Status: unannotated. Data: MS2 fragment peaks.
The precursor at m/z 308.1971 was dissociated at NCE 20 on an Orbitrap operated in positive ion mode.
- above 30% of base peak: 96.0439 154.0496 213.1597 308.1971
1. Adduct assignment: [M+H]+
2. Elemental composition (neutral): C16H25N3O3
3. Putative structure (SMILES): Cc1cnc(COCC(=O)N2CCC3(CCCN3C)CC2)o1
